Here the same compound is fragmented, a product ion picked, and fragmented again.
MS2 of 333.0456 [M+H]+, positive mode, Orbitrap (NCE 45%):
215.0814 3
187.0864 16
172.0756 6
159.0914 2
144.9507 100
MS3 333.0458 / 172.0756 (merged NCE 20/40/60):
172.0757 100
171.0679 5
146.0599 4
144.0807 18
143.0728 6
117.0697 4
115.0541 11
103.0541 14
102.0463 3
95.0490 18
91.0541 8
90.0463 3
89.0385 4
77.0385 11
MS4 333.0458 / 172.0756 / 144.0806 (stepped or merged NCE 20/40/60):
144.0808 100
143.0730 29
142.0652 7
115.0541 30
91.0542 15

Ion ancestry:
C16H14ClN2O2S+, minus C5H4ClNOS gives C11H10NO+, minus CO gives C10H10N+
1. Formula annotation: C16H13ClN2O2S
2. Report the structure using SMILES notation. Cc1coc(-c2cc(NC(=O)c3ccc(Cl)s3)ccc2C)n1
